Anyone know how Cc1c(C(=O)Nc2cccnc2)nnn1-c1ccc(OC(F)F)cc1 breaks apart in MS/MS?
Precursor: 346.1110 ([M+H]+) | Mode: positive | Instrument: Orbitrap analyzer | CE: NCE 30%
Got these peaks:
    250.098/999
    121.040/643 [C6H5N2O+]
    318.105/387
    184.057/299
    94.052/268
    95.060/262 [C5H7N2+]
    346.111/219 [C16H14F2N5O2+]
    222.103/212
    135.055/205
    186.073/184
    196.057/156
    224.052/131
    159.055/122 [C9H7N2O+]
    251.082/118
    290.111/116
    298.099/110
